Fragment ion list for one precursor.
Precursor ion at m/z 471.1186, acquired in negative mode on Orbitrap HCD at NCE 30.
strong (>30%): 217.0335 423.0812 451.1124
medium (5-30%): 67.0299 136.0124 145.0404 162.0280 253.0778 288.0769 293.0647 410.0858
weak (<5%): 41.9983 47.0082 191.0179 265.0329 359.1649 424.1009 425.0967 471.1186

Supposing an [M-H]- ion, M works out to 471.1186 + 1.0073 = 472.1259 Da.
Candidate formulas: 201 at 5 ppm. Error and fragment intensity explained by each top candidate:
C16H26F2N4O6S2 -0.6 ppm, 90%
C12H22F6N8OS2 -0.7 ppm, 84%
C17H17ClF4N10 -0.8 ppm, 84%
C12H23ClFN10O5P -0.9 ppm, 79%
C22H16F4N6O2 -2.6 ppm, 99%
Highest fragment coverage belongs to C22H16F4N6O2, which deviates by -2.6 ppm and has RDBE 16.
With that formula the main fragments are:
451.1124 C22H14F3N6O2-, loss of hydrogen fluoride (FH)
423.0812 C20H10F3N6O2-, loss of C2H5F
162.0280 C5H3F3N3-, loss of C17H12FN3O2
145.0404 C8H5N2O-, loss of C14H10F4N4O
136.0124 C3HF3N3-, loss of C19H14FN3O2
Which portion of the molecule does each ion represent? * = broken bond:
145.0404 *c1n[nH]c(=O)c2ccccc12
136.0124 *c1nc(C(F)(F)F)nn1*
So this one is Fluzoparib, C22H16F4N6O2, with SMILES Fc1ccc(Cc2n[nH]c(=O)c3ccccc23)cc1C(=O)N1CCn2nc(C(F)(F)F)nc2C1.
